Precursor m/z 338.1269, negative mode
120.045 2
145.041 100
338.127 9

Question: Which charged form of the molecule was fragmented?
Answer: [M-H]-
Question: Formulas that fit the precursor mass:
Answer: C12H20F3N5OS (+0.3 ppm), C14H26FNO3S2 (+1.1 ppm), C17H17N5O3 (+3.1 ppm); 46 CHNOPSFCl formulas within 10 ppm
Question: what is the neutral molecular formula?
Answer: C17H17N5O3
Question: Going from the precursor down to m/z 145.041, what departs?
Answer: C9H11N3O2
Question: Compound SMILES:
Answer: Cc1cc(C(=O)N2CCOCC2c2noc(-c3ccccc3)n2)[nH]n1
Question: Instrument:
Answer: Bruker timsTOF Pro 2
Question: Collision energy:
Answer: 20/40/60 eV combined
Question: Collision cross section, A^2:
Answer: 188.9
